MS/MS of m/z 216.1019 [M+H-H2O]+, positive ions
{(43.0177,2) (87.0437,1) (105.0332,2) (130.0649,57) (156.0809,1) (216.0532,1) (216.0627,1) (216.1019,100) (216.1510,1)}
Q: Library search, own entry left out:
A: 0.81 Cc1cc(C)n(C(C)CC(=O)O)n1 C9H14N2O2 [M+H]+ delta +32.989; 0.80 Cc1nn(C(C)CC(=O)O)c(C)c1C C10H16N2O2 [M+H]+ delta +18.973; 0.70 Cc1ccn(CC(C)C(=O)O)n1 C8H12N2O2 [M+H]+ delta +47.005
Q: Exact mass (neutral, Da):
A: 233.1052
Q: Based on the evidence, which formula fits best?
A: C13H15NO3
Q: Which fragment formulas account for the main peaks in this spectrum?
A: 130.0649 C9H8N+
Q: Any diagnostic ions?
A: 105.0332 = benzoyl
Q: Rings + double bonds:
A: 7
Q: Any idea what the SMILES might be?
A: O=C(O)C1CCCN(C(=O)c2ccccc2)C1
Q: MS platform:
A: Orbitrap ID-X
Q: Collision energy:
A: 20% (normalized)
